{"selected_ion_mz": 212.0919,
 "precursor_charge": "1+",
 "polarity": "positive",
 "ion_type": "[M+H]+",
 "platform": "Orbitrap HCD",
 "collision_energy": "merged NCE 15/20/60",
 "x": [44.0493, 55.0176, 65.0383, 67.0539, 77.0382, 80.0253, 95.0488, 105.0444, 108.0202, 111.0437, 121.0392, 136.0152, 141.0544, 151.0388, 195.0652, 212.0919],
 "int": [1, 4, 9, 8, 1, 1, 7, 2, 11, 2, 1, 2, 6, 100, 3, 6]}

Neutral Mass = 211.0845
Candidate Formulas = C10H13NO4 (+0.8 ppm), C8H15F2NOS (+1.8 ppm), C7H14FNO5 (-4.6 ppm), C5H14ClN5O2 (+4.8 ppm)
Formula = C10H13NO4
Class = Phenols
Smiles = COc1cc(C(=O)NCCO)ccc1O
Name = Bryonamide B
